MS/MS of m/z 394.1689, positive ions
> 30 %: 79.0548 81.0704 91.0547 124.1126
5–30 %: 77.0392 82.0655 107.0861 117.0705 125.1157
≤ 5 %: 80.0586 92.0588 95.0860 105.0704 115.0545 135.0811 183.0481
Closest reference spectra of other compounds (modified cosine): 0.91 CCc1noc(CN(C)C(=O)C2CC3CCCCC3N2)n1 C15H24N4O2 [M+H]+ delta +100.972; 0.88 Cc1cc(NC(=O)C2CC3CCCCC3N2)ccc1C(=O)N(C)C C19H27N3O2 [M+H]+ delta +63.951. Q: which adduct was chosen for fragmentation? [M+H]+. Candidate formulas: C20H27NO5S (+1.6 ppm), C22H24N3O2P (+2.6 ppm), C10H25F2N7O5S (+2.6 ppm), C14H25F5N3O2P (+3.0 ppm), C13H22ClF2N9O (+3.1 ppm); 98 CHNOPSFCl formulas within 10 ppm. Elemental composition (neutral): C20H27NO5S. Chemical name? 1-[2-(3-phenylpropanesulfonyl)acetyl]-octahydro-1H-indole-2-carboxylic acid. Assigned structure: O=C(O)C1CC2CCCCC2N1C(=O)CS(=O)(=O)CCCc1ccccc1. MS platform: Bruker timsTOF Pro 2. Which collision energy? 60 eV. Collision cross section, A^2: 188.7.
